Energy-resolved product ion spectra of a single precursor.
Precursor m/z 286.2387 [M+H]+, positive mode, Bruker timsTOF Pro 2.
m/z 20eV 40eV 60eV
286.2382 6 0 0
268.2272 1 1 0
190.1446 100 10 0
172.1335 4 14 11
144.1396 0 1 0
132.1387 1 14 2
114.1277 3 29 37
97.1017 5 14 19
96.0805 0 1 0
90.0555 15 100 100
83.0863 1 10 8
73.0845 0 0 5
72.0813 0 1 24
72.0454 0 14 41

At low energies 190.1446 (C9H20NO3+) dominates the spectrum; 90.0555 (C3H8NO2+) does so at high energies.
Give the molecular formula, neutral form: C16H31NO3. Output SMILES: CC(C)CC(CO)N(C)C(=O)COC1CCCC(C)C1.
